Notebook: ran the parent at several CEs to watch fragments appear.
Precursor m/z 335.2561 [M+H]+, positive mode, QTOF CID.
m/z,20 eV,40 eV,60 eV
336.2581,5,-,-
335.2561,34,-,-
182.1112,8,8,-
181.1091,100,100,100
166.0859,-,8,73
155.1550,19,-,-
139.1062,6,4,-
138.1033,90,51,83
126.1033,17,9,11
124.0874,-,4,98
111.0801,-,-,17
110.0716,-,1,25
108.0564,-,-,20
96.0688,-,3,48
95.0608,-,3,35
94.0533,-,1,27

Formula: C17H30N6O
Smiles: CC1CN(C(=O)NCc2cnc(N(C)C)n2C)CCN(C2CC2)C1
